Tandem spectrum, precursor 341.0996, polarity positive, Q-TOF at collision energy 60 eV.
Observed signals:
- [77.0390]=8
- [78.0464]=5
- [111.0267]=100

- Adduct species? [M+H]+
- Which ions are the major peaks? 111.0267 C6H7S+; 78.0464 C6H6+; 77.0390 C6H5+
- Substructure-indicative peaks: 77.0390 = phenyl
- Which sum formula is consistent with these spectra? C15H20N2O3S2
- Unsaturation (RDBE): 7
- Structural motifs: methoxy, aniline nitrogen, sulfonamide, benzene ring, thiophene
- Suggested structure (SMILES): COc1cc(NCc2ccc(C)s2)ccc1S(=O)(=O)N(C)C
